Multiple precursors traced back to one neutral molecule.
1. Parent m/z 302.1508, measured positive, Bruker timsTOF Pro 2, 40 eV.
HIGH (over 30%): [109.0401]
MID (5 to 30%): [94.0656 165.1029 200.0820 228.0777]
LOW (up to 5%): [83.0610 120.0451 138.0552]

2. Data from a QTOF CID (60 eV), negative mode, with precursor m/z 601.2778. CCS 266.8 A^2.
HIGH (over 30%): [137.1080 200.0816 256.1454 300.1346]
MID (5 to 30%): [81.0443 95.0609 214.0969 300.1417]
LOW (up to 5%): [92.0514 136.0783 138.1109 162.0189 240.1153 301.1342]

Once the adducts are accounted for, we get 301.1435 from 302.1508 as [M+H]+, 301.1425 from 601.2778 as [2M-H]-.
Based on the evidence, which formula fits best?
C16H19N3O3
Dominant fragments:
from the [M+H]+ precursor, 228.0777 C12H10N3O2+, 200.0820 C11H10N3O+, 165.1029 C9H13N2O+, 109.0401 C5H5N2O+, 94.0656 C6H8N+
Which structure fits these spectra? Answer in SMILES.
Cc1c(C(=O)Nc2cccc(C(=O)O)c2)cnn1CC(C)C
